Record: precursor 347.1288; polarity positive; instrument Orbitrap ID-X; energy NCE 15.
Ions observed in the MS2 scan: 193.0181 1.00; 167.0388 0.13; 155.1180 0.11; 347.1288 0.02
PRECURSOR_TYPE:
[M+H]+
What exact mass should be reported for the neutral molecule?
346.1212
Candidate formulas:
C13H12F2N10 (+0.2 ppm), C15H18N6O2S (+0.9 ppm), C14H23ClN4O2S (-4.3 ppm), C9H21Cl2FN8O (+4.6 ppm); 43 CHNOPSFCl formulas within 5 ppm
What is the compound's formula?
C15H18N6O2S
Annotate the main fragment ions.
193.0181 C7H5N4OS+, 167.0388 C6H7N4S+, 155.1180 C8H15N2O+
Does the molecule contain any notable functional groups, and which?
lactam; urea; pyrazole; thiazole
Assigned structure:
N1C(=O)CCC(NC(=O)Nc2cn[nH]c2-c2nccs2)C12CCC2
